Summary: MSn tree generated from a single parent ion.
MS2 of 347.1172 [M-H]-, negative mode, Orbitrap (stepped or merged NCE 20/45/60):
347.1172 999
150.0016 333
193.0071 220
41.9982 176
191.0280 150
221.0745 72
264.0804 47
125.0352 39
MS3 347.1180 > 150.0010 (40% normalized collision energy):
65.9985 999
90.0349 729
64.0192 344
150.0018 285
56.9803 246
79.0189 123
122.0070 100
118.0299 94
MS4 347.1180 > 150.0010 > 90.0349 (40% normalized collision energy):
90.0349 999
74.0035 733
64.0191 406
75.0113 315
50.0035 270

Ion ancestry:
C16H19N4O3S- -(C9H15N3O2)-> C7H4NOS- -(COS)-> C6H4N-
FORMULA: C16H20N4O3S
SMILES: Cc1cc(C(=O)Nc2sc3c(c2C(N)=O)CCN(C(C)C)C3)no1
